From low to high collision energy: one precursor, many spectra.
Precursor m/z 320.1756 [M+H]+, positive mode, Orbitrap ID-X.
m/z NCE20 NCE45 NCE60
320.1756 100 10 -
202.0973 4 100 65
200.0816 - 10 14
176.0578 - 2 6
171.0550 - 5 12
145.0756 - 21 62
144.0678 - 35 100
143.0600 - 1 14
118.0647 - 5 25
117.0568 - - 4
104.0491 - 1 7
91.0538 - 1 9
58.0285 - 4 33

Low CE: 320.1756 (C20H22N3O+) most intense. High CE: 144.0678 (C9H8N2+) most intense.
Q: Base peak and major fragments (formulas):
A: 202.0973 C11H12N3O+; 200.0816 C11H10N3O+; 171.0550 C10H7N2O+; 145.0756 C9H9N2+; 144.0678 C9H8N2+; 143.0600 C9H7N2+; 118.0647 C8H8N+; 58.0285 C2H4NO+
Q: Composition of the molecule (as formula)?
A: C20H21N3O
Q: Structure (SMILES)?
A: CN(C(=O)c1ccc(-n2ccnc2)cc1)C(C)c1ccc(C)cc1
